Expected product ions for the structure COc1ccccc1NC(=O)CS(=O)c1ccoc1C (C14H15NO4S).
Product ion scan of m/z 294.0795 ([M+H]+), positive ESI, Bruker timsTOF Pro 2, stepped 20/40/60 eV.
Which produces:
#m/z, Relative intensity, Annotation
80.0502, 48, C5H6N+
94.0657, 19, C6H8N+
108.0449, 100, C6H6NO+
121.0526, 16, C7H7NO+
122.0608, 28, C7H8NO+
123.0682, 41, C7H9NO+
124.0756, 25, C7H10NO+
134.0605, 22, C8H8NO+
150.0556, 38, C8H8NO2+
154.0327, 23, C7H8NOS+
165.0789, 47, C9H11NO2+
170.0275, 55, C7H8NO2S+
Ion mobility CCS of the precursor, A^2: 239.9
